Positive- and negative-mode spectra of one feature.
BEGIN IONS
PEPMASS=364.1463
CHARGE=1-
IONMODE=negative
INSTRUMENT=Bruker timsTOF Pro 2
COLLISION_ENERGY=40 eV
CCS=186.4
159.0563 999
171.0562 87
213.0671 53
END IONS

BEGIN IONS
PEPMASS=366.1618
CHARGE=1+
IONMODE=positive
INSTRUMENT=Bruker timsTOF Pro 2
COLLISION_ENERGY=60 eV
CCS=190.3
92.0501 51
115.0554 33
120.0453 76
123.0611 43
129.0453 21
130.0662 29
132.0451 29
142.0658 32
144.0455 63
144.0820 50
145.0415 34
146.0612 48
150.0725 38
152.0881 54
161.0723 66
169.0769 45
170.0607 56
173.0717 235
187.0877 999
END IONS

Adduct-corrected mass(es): 365.1536 from 364.1463 as [M-H]-; 365.1545 from 366.1618 as [M+H]+.
Formula: C21H20FN3O2
Fragments: from the [M-H]- precursor, 213.0671 C12H9N2O2-, 171.0562 C10H7N2O-, 159.0563 C9H7N2O-
Smiles: O=C(CCCc1nc2ccccc2c(=O)[nH]1)N1CCc2c(F)cccc2C1
